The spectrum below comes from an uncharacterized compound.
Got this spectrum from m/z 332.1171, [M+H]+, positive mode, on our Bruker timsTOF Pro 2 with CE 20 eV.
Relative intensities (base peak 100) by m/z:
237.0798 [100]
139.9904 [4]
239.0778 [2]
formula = C17H18ClN3O2
smiles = O=C(c1ccc(Cl)cn1)N1CCC(COc2ccccn2)CC1
